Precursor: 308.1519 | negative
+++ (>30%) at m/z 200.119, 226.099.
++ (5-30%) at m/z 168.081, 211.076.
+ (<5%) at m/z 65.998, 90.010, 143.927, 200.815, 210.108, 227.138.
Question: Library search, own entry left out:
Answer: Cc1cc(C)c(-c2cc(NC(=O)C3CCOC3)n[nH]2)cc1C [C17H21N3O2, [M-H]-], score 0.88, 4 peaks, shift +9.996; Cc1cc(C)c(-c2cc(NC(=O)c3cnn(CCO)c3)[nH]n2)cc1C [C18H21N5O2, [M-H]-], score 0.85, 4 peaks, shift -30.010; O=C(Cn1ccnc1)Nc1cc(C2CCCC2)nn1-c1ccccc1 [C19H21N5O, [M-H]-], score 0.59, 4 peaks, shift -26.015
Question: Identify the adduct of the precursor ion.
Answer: [M-H]-
Question: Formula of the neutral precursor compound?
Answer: C17H19N5O
Question: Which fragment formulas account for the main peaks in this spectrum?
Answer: 226.099 C13H12N3O-, 211.076 C12H9N3O-, 200.119 C12H14N3-
Question: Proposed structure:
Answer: Cc1cc(C)c(-c2cc(NC(=O)c3cnn(C)c3)[nH]n2)cc1C
Question: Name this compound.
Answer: 1-methyl-N-[3-(2,4,5-trimethylphenyl)-1H-pyrazol-5-yl]-1H-pyrazole-4-carboxamide
Question: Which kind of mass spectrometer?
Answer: Bruker timsTOF Pro 2
Question: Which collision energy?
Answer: 60 eV
Question: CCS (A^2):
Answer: 196.3
